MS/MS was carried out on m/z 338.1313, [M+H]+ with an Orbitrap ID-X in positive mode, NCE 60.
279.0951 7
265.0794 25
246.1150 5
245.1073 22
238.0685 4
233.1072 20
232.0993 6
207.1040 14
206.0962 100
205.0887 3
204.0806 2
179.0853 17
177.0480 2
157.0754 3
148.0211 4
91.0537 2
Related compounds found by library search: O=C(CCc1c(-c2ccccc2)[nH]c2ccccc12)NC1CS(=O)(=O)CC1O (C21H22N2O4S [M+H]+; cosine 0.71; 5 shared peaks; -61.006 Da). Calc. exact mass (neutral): 337.1249. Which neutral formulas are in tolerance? C12H16FN9S (+2.0 ppm), C13H21ClF5NO (+2.5 ppm), C19H19N3OS (-2.6 ppm), C14H22F2NO4P (-4.2 ppm), C15H22ClF2NO3 (-4.8 ppm); 31 CHNOPSFCl formulas within 5 ppm. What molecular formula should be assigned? C19H19N3OS. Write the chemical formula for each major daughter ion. 279.0951 C17H15N2S+, 265.0794 C16H13N2S+, 233.1072 C16H13N2+. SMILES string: c1(-n2c(-c3ccccc3)cnc2SCC(=O)NC)ccccc1C.
